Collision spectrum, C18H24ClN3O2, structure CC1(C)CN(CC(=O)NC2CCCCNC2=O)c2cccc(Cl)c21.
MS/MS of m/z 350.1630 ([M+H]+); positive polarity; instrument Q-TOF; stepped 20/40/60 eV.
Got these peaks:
strong (>30%): 194.0736 [C11H13ClN+]
medium (5-30%): 117.0579 [C8H7N+] 144.0815 [C10H10N+] 152.0266 [C8H7ClN+] 159.1046 [C11H13N+] 164.0267 [C9H7ClN+] 350.1630 [C18H25ClN3O2+]
weak (<5%): 130.0658 [C9H8N+] 131.0738 [C9H9N+] 158.0970 [C11H12N+] 165.0341 166.0418 [C9H9ClN+] 178.0426 [C10H9ClN+] 179.0490
